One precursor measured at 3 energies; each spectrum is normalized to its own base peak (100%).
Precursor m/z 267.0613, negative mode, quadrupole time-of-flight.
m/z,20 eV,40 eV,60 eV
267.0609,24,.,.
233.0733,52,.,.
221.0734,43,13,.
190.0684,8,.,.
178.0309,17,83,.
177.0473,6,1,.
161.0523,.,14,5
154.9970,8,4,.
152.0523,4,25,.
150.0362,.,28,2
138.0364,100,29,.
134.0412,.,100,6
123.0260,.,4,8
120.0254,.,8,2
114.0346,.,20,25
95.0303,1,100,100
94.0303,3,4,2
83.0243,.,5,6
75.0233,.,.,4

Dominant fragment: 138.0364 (C7H5FNO-) at low energy, 95.0303 (C6H4F-) at high energy.
Identify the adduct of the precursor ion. [M-H]-. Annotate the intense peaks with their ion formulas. 233.0733 C12H10FN2O2-, 221.0734 C11H10FN2O2-, 178.0309 C9H5FNO2-, 161.0523 C9H6FN2-, 152.0523 C8H7FNO-, 150.0362 C8H5FNO-, 138.0364 C7H5FNO-, 134.0412 C8H5FN-. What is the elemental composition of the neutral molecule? C12H13FN2O2S. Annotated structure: O=C(NCC(=O)NC1CSC1)c1ccc(F)cc1.
